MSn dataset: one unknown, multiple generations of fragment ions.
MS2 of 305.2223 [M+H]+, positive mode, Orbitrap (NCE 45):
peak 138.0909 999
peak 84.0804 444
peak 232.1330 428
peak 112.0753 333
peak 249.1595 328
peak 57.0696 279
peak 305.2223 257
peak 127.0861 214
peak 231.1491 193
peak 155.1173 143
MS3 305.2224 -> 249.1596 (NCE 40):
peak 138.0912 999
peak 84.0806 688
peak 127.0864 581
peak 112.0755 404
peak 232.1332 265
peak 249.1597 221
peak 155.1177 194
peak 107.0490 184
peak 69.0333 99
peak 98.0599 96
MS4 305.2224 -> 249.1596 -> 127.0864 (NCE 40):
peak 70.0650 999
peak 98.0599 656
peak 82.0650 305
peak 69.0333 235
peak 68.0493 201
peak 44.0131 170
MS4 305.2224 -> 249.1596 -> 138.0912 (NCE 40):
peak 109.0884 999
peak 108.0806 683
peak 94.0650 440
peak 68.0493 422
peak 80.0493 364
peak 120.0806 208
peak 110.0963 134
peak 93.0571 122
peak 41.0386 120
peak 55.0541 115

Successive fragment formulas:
C18H29N2O2+ -(C4H8)-> C14H21N2O2+ -(C8H10O)-> C6H11N2O+
C18H29N2O2+ -(C4H8)-> C14H21N2O2+ -(C6H9NO)-> C8H12NO+
Formula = C18H28N2O2
Smiles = CC(C)(C)NC(=O)C1CCN(CCCOc2ccccc2)C1
Name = N-tert-butyl-1-(3-phenoxypropyl)pyrrolidine-3-carboxamide
